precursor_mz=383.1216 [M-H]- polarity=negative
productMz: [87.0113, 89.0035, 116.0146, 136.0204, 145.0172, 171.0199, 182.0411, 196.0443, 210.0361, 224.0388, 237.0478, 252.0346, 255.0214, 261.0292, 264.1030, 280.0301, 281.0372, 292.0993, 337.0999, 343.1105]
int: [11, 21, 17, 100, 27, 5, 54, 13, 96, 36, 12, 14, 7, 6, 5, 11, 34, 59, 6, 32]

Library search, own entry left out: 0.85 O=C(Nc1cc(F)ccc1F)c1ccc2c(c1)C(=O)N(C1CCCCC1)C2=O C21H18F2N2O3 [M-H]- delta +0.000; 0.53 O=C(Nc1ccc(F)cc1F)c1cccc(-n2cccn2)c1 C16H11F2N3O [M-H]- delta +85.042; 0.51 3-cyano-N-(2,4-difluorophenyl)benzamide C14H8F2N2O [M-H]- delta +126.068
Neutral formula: C21H18F2N2O3
Fragment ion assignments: 343.1105 C21H15N2O3-; 281.0372 C15H6FN2O3-; 210.0361 C13H5FNO-; 182.0411 C12H5FN-; 145.0172 C8H3NO2-; 136.0204 C7H3FNO-; 116.0146 C7H2NO-; 87.0113 C6HN-
Inferred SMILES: O=C(Nc1ccc(F)cc1F)c1ccc2c(c1)C(=O)N(C1CCCCC1)C2=O
Instrument: Bruker timsTOF Pro 2
CE: 60 eV
CCS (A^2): 196.4
